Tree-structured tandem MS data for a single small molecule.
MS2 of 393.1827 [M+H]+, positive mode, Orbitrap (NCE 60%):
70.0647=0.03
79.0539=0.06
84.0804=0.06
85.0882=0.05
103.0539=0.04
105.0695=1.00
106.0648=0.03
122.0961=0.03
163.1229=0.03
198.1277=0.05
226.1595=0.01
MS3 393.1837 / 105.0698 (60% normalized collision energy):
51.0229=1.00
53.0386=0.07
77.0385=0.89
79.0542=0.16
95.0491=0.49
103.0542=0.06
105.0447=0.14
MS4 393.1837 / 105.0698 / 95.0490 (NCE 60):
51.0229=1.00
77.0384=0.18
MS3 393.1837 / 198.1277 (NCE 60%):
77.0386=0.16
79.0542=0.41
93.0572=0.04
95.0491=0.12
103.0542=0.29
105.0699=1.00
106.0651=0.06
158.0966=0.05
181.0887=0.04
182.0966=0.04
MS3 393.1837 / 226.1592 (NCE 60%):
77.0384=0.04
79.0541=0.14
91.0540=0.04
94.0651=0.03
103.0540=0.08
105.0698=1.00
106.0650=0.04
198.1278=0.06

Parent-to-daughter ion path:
C20H29N2O4S+, minus C12H20N2O4S gives C8H9+
What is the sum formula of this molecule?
C20H28N2O4S
Structure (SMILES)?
CC1OC2(CC3CCC(C2)N3S(=O)(=O)CCc2ccccc2)CN(C)C1=O
Name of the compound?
4',6'-dimethyl-8-(2-phenylethanesulfonyl)-8-azaspiro[bicyclo[3.2.1]octane-3,2'-morpholin]-5'-one
